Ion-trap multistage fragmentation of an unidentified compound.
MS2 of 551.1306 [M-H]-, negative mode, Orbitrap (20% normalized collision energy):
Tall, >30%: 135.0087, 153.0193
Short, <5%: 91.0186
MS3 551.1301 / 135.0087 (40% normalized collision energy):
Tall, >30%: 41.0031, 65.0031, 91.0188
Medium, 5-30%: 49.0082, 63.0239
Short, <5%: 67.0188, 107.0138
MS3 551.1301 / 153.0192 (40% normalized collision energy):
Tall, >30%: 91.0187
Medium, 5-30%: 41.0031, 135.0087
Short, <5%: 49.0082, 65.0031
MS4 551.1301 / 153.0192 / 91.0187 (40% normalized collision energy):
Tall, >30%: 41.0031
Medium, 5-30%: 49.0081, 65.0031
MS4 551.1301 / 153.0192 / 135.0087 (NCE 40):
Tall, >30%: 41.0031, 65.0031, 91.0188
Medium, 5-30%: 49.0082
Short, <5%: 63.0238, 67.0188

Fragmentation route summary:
C28H22ClF2N4O4-, minus C21H19ClF2N4O gives C7H3O3-
formula: C28H23ClF2N4O4
class: Benzene and substituted derivatives / Anilides
smiles: Cc1cnc(Cl)nc1-c1ccc(N(Cc2ccc(CNC(=O)C(F)F)cc2)C(=O)c2ccc(O)cc2O)cc1
